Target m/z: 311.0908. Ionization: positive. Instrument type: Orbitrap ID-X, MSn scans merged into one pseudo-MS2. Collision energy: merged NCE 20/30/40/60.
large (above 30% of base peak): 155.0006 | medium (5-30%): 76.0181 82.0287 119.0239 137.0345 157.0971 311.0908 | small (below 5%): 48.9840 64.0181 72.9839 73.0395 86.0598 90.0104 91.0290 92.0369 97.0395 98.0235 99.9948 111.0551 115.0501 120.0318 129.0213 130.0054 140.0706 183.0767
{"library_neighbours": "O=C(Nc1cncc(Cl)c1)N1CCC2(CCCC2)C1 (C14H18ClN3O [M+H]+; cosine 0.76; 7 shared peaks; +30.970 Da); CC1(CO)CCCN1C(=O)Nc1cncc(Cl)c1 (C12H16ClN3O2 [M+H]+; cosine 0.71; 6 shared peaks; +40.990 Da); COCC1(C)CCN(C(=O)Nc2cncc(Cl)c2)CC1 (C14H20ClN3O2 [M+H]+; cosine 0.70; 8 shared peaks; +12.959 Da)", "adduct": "[M+H]+", "formula": "C13H15ClN4O3", "rdbe": "8", "groups": "imide; urea; pyridine; aryl chloride", "smiles": "CC(C)N1C(=O)CC(NC(=O)Nc2cncc(Cl)c2)C1=O"}
